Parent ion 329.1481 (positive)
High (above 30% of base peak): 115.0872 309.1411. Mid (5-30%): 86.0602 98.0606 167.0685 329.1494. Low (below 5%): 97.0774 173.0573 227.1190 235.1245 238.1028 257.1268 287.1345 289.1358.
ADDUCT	[M+H]+
CANDIDATE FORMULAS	C11H17FN8O3 (+0.2 ppm), C12H21N6O3P (-1.4 ppm), C16H19F3N2O2 (+2.9 ppm), C11H20N8O2S (-6.6 ppm); 50 CHNOPSFCl formulas within 10 ppm
FORMULA	C16H19F3N2O2
FRAGMENTS	309.1411 C16H19F2N2O2+; 257.1268 C13H16F3N2+; 115.0872 C5H11N2O+; 98.0606 C5H8NO+; 86.0602 C4H8NO+
SMILES	CC(CC(=O)N1CCNC(=O)CC1)c1ccc(C(F)(F)F)cc1
INSTRUMENT	Bruker timsTOF Pro 2
COLLISION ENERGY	20 eV
CCS	166.9
